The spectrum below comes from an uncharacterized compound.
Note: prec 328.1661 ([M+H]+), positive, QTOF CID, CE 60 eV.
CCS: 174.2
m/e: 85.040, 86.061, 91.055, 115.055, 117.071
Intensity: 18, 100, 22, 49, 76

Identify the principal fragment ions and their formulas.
117.071 C9H9+, 115.055 C9H7+, 91.055 C7H7+, 86.061 C4H8NO+, 85.040 C3H5N2O+
Notable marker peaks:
91.055 = benzyl/tropylium
Neutral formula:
C18H21N3O3
SMILES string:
Cc1nnc(C2COCCN2C(=O)CCC=Cc2ccccc2)o1
What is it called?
1-[3-(5-methyl-1,3,4-oxadiazol-2-yl)morpholin-4-yl]-5-phenylpent-4-en-1-one
